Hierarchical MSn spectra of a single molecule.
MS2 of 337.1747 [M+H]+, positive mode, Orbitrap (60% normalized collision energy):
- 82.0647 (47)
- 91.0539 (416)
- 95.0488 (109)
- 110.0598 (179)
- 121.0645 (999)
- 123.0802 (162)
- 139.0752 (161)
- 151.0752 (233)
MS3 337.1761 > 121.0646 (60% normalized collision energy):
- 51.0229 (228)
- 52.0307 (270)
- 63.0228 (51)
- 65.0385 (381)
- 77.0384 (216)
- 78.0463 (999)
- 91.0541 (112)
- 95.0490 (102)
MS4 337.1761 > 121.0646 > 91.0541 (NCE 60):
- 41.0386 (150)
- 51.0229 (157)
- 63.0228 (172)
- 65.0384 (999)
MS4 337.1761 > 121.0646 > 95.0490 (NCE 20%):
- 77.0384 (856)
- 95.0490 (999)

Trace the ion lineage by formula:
C17H25N2O5+ -(C9H16N2O4)-> C8H9O+ -(CH2O)-> C7H7+
C17H25N2O5+ -(C9H16N2O4)-> C8H9O+ -(C2H2)-> C6H7O+
Molecular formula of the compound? C17H24N2O5. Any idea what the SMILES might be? COCCN1CC(C(=O)NCc2cc(OC)ccc2OC)CC1=O. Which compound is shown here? N-(2,5-DIMETHOXYBENZYL)-1-(2-METHOXYETHYL)-5-OXO-3-PYRROLIDINECARBOXAMIDE.
